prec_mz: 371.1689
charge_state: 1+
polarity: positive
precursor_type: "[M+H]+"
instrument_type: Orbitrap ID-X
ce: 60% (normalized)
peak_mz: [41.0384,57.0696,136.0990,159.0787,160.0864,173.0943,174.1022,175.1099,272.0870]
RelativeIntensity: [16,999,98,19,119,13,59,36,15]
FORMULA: C17H21F3N4O2
FRAGMENTS: 175.1099 C10H13N3+, 174.1022 C10H12N3+, 136.0990 C8H12N2+, 57.0696 C4H9+
SMILES: CN(C)c1ccc(NC(=O)C(C)(C)C)c(Cc2nnc(C(F)(F)F)o2)c1
